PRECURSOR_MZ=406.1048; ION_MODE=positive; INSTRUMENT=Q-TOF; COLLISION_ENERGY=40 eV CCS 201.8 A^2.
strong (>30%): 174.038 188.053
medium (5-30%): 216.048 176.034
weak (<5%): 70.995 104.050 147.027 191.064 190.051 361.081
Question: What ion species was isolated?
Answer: [M+H]+
Question: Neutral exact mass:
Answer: 405.0970
Question: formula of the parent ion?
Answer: C22H20N3OS2+
Question: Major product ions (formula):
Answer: 216.048 C12H10NOS+, 188.053 C11H10NS+, 174.038 C10H8NS+, 104.050 C7H6N+
Question: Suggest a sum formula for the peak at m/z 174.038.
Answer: C10H8NS+
Question: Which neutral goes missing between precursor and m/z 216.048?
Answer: C10H10N2S
Question: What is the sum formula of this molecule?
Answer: C22H19N3OS2
Question: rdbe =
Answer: 15
Question: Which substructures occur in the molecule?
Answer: amide, benzene ring, thiazole
Question: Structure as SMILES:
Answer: Cc1nc(-c2ccc(CC(=O)NCc3csc(-c4ccccc4)n3)cc2)cs1
